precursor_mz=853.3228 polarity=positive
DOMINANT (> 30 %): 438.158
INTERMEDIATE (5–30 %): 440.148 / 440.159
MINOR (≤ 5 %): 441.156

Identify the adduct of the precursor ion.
[2M+Na]+
Neutral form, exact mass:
415.1663
Formula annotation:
C22H26ClN3O3
Identify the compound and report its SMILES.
CN(Cc1ccccc1N1CCOCC1)C(=O)CCNC(=O)c1ccc(Cl)cc1
Which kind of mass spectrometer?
Bruker timsTOF Pro 2
Which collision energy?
40 eV
CCS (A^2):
287.4
